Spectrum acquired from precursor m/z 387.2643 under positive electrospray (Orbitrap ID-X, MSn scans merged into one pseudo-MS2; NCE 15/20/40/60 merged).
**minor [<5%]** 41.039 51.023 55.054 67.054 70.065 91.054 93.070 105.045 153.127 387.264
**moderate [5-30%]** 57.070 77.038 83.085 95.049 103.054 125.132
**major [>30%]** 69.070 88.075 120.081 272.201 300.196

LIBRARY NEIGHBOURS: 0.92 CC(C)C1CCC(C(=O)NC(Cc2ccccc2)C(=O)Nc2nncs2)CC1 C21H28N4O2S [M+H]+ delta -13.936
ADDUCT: [M+H]+
NEUTRAL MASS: 386.2569
CANDIDATE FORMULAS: C23H34N2O3 (+0.2 ppm), C21H36F2N2S (+0.8 ppm), C17H35N6O2P (+2.9 ppm), C13H35FN8O2S (-4.5 ppm), C23H37ClF2 (+4.8 ppm); 18 CHNOPSFCl formulas within 5 ppm
FORMULA: C23H34N2O3
DIAGNOSTIC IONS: 120.081 = phenylalanine immonium; 91.054 = benzyl/tropylium; 77.038 = phenyl; 57.070 = butyl cation
SMILES: CC(C)C1CCC(C(=O)NC(Cc2ccccc2)C(=O)N2CCOCC2)CC1
